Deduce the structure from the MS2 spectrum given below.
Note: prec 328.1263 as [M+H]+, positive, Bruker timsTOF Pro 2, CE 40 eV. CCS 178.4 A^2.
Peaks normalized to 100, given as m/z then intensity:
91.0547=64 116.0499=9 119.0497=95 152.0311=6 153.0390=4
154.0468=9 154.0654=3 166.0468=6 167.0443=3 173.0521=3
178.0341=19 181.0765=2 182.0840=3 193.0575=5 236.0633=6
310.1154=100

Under [M+H]+, neutral M equals 328.1263 - 1.0073 = 327.1190 Da.
We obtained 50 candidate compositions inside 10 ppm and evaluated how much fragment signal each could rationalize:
C18H15F2N3O +2.2 ppm, 98%
C8H13F4N9O +3.4 ppm, 95%
C12H17N5O6 +3.5 ppm, 92%
C14H22N3O2PS +6.1 ppm, 82%
Given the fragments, C18H15F2N3O is the most plausible formula (+2.2 ppm; RDBE 12).
Taking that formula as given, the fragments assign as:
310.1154 C18H14F2N3+, loss of water (H2O)
236.0633 C11H8F2N3O+, loss of C7H8
193.0575 C10H7F2N2+, loss of C8H9NO
178.0341 C9H4F2N2+, loss of C9H12NO
119.0497 C8H7O+, loss of C10H9F2N3
116.0499 C8H6N+, loss of C10H10F2N2O
91.0547 C7H7+, loss of C11H9F2N3O
Pieces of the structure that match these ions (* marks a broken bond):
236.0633 *C(=O)Nc1cc(C)n(-c2ccc(F)cc2F)n1
193.0575 *c1cc(C)n(-c2ccc(F)cc2F)n1
178.0341 *c1cc(*)n(-c2ccc(F)cc2F)n1
119.0497 *C(=O)c1ccccc1C
Result: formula C18H15F2N3O, SMILES Cc1ccccc1C(=O)Nc1cc(C)n(-c2ccc(F)cc2F)n1
